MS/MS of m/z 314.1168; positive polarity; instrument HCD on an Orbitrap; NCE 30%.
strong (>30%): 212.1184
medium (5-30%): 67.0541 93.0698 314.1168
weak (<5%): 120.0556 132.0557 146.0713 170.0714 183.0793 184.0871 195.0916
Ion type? [M+H]+
Composition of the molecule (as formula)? C16H16ClN5
Structure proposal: N#Cc1ncccc1N1C2CCC1CC(n1cc(Cl)cn1)C2
